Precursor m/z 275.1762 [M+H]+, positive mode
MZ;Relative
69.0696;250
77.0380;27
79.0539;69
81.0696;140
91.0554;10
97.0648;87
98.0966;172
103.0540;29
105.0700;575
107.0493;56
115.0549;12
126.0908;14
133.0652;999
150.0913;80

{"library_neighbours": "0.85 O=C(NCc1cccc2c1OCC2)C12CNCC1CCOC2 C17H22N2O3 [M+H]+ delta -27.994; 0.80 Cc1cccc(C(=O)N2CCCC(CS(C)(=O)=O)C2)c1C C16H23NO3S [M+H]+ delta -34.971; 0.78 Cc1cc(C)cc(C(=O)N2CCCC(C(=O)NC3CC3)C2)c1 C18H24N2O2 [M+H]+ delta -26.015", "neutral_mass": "274.1681", "candidate_formulas": "C9H22N8S (+0.4 ppm), C16H22N2O2 (+2.9 ppm), C14H27O3P (-3.1 ppm), C13H26N2O2S (-9.4 ppm); 9 CHNOPSFCl formulas within 10 ppm", "formula": "C16H22N2O2", "fragments": "150.0913 C9H12NO+; 133.0652 C9H9O+; 105.0700 C8H9+; 98.0966 C6H12N+; 97.0648 C6H9O+; 81.0696 C6H9+; 79.0539 C6H7+; 69.0696 C5H9+", "diagnostic_ions": "77.0380 = phenyl", "smiles": "NCC1(C(=O)NC2COc3ccccc3C2)CCCC1", "name": "1-(aminomethyl)-N-(3,4-dihydro-2H-1-benzopyran-3-yl)cyclopentane-1-carboxamide", "instrument": "Bruker timsTOF Pro 2", "collision_energy": "40 eV", "ccs": "166.3"}
